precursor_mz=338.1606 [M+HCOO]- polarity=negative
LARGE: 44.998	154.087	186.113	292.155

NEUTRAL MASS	293.1627
FORMULA	C16H23NO4
PRECURSOR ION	C17H24NO6-
SMILES	CCCCCC(=O)NC(Cc1ccc(O)cc1)C(=O)OC
NAME	Defensamide
INSTRUMENT	Orbitrap ID-X
COLLISION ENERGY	NCE 20%
